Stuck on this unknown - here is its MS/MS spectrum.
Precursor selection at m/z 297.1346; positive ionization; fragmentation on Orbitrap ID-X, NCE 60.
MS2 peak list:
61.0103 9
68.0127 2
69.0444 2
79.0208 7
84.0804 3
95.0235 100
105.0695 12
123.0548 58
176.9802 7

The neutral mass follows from [M+H]+ as 297.1346 - 1.0073 = 296.1273 Da.
Candidates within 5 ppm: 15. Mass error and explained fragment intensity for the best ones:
C16H16N4O2 0.0 ppm, 88%
C16H24OS2 +1.6 ppm, 14%
C9H16N10S -2.3 ppm, 13%
C13H17FN4O3 -3.9 ppm, 88%
C11H16F4N4O +4.4 ppm, 88%
Fragment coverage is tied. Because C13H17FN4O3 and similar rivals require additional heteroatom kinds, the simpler C16H16N4O2 is chosen (0.0 ppm; RDBE 11).
Diagnostic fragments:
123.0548 C6H7N2O+, loss of C10H10N2O
95.0235 C4H3N2O+, loss of C12H14N2O
Identified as CCn1cc(C(=O)Nc2cc(-c3ncco3)ccc2C)cn1 (molecular formula C16H16N4O2).
